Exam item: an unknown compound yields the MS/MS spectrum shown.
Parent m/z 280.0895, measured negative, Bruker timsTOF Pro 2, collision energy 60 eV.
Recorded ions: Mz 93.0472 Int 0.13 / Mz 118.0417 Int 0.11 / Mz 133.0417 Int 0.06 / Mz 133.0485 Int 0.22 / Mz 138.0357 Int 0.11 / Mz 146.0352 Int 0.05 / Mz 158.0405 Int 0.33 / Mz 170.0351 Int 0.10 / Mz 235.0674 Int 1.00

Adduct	[M-H]-
Neutral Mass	281.0964
Formula	C16H12FN3O
Groups	benzene ring; pyridine; pyrimidine; aryl fluoride
Smiles	Cc1ccc(F)cc1C=Cc1nc2cnccc2c(=O)[nH]1
Name	2-[2-(5-fluoro-2-methylphenyl)ethenyl]-3H,4H-pyrido[3,4-d]pyrimidin-4-one
